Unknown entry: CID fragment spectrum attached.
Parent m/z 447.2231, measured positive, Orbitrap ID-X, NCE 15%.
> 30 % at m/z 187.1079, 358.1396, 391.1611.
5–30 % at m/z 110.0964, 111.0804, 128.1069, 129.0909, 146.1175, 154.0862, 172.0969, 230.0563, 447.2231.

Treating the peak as [M+H]+ leaves a neutral of 447.2231 - 1.0073 = 446.2158 Da.
5 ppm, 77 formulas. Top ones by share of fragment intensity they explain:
C18H34F3N2O5P +0.2 ppm, 100%
C14H33F2N8O2PS +1.2 ppm, 100%
C22H30N4O6 -1.6 ppm, 100%
C13H32FN8O6P -1.8 ppm, 100%
Coverage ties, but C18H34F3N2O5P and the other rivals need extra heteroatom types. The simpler C22H30N4O6 is right (-1.6 ppm; RDBE 10).
Diagnostic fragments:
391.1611 C18H23N4O6+, loss of butene (C4H8)
358.1396 C18H20N3O5+, loss of C4H11NO
187.1079 C8H15N2O3+, loss of C14H16N2O3
172.0969 C8H14NO3+, loss of C14H17N3O3
129.0909 C7H13O2+, loss of C15H18N4O4
Assign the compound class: Benzenoids > Benzene and substituted derivatives > Phenylcarbamic acid esters
Assigned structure CC(C)(C)OC(=O)Nc1ccc(-c2cc(C(=O)NCCCCCCC(=O)NO)no2)cc1; molecular formula C22H30N4O6.
